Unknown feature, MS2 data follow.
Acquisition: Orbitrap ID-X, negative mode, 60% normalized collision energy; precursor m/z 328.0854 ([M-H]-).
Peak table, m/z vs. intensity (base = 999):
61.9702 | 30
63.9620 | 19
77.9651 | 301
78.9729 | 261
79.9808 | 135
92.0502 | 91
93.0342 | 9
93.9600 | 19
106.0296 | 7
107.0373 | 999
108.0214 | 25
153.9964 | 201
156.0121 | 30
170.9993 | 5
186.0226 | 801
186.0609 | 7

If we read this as [M-H]-, the neutral should be 328.0854 + 1.0073 = 329.0927 Da.
With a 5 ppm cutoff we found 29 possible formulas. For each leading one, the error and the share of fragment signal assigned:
C9H20ClN5O4S +0.7 ppm, 93%
C12H21F2NO3S2 -1.3 ppm, 93%
C14H19NO6S -1.9 ppm, 100%
C15H20FNO2S2 +2.2 ppm, 72%
Best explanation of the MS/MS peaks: C14H19NO6S (-1.9 ppm, RDBE 6).
Interpretation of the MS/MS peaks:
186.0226 C7H8NO3S-, loss of C7H10O3
156.0121 C6H6NO2S-, loss of C8H12O4
153.9964 C6H4NO2S-, loss of C8H14O4
107.0373 C6H5NO-, loss of C8H13O5S
92.0502 C6H6N-, loss of C8H12O6S
79.9808 H2NO2S-, loss of C14H16O4
78.9729 HNO2S-, loss of C14H17O4
77.9651 NO2S-, loss of C14H18O4
Substructure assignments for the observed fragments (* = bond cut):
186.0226 *NS(=O)(=O)c1ccccc1OC
156.0121 *NS(=O)(=O)c1ccccc1*
153.9964 *NS(=O)(=O)c1ccccc1*
79.9808 *NS(*)(=O)=O
Final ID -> COc1ccccc1S(=O)(=O)NCC1(C(=O)O)CCOCC1 | C14H19NO6S
